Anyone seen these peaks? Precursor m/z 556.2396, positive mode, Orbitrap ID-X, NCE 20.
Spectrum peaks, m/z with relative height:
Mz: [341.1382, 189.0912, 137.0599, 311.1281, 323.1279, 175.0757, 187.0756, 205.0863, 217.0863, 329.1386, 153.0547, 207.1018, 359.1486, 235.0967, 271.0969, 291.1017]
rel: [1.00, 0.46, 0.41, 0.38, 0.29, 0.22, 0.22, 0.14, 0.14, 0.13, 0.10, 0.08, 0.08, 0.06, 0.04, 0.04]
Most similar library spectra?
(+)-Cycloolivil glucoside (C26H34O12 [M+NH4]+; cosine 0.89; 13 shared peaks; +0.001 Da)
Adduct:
[M+NH4]+
Which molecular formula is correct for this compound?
C26H34O12
Can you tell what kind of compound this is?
Lignans, neolignans and related compounds / Lignan glycosides
Tentative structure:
COc1cc(C(O)C2COC(c3ccc(OC4OC(CO)C(O)C(O)C4O)c(OC)c3)C2CO)ccc1O
Substance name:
challenge-125
